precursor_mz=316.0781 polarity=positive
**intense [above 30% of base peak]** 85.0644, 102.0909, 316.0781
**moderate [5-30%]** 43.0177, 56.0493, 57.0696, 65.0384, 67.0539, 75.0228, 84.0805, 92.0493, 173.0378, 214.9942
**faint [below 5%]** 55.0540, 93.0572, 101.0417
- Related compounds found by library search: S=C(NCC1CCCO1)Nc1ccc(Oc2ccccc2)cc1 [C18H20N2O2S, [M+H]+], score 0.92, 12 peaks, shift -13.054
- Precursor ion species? [M+H]+
- Candidate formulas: C12H17N3O3S2 (-1.0 ppm), C15H13F4NS (+1.1 ppm), C12H9N7O4 (-2.5 ppm); 31 CHNOPSFCl formulas within 5 ppm
- Chemical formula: C12H17N3O3S2
- Informative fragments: 57.0696 = butyl cation
- Report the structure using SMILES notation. NS(=O)(=O)c1ccc(NC(=S)NCC2CCCO2)cc1
- Instrument: Orbitrap ID-X, MSn scans merged into one pseudo-MS2
- Energy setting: NCE 20/30/40/60 merged
